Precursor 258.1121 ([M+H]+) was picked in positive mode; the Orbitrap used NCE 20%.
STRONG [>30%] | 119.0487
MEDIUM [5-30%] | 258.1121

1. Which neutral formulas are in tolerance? C7H19N3O5S (+1.1 ppm), C15H15NO3 (-1.4 ppm), C10H15F4NO2 (+3.6 ppm); 11 CHNOPSFCl formulas within 5 ppm
2. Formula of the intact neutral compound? C15H15NO3
3. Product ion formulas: 119.0487 C8H7O+
4. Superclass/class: Organic oxygen compounds > Organooxygen compounds > Carbonyl compounds
5. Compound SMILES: c1cc(CC(=O)O)n(C)c1C(=O)c1ccc(C)cc1
6. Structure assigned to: tolmetin
